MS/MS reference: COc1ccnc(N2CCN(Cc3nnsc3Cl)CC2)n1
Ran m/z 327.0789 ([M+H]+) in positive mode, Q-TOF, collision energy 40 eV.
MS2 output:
68.980:7 78.941:6 104.957:100 109.040:17 112.022:7 126.067:22 138.038:10 138.067:6 147.999:10 150.067:9 152.082:23 178.098:22 179.095:9 193.108:7 229.109:13
CCS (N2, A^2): 173.4
